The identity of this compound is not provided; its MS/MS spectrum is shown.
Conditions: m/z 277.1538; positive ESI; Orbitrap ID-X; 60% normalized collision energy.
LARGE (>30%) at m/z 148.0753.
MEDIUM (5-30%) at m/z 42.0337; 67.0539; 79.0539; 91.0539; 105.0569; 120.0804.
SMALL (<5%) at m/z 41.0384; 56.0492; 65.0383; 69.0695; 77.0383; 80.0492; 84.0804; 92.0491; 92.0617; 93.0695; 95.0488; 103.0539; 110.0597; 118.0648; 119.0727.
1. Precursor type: [M+H]+
2. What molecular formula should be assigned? C15H20N2O3
3. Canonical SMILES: CN(C)c1ccc(C(=O)N2CCC(C(=O)O)CC2)cc1
